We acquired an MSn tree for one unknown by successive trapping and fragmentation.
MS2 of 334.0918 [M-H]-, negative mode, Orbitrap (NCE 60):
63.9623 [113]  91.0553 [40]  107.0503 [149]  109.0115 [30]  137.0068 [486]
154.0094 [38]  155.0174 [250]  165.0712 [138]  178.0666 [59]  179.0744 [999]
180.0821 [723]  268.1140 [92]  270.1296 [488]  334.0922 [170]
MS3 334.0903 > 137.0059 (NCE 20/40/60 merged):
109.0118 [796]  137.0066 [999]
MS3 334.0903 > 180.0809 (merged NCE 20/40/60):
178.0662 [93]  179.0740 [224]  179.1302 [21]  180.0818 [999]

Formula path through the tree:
C20H16NO2S- -(C13H11NO)-> C7H5OS-
C20H16NO2S- -(C7H6O2S)-> C13H10N-
1. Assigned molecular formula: C20H17NO2S
2. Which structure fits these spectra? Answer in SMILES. Cc1ccccc1S(=O)(=O)Nc1ccc2c(c1)Cc1ccccc1-2
3. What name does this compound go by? N-(9H-fluoren-2-yl)-2-methylbenzenesulfonamide
